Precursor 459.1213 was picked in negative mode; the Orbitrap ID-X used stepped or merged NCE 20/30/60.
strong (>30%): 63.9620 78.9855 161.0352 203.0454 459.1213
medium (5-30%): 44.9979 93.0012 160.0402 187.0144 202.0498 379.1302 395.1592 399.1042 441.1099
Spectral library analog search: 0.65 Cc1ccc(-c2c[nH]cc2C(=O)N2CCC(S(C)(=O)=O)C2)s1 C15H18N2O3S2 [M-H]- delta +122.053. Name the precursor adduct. [M-H]-. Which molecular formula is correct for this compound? C22H24N2O7S. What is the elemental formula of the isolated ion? C22H23N2O7S-. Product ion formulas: 203.0454 C10H7N2O3-, 161.0352 C8H5N2O2-, 78.9855 CH3O2S-. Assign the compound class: Isoindolines. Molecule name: Apremilast. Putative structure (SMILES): CCOc1cc(C(CS(C)(=O)=O)N2C(=O)c3cccc(NC(C)=O)c3C2=O)ccc1OC.
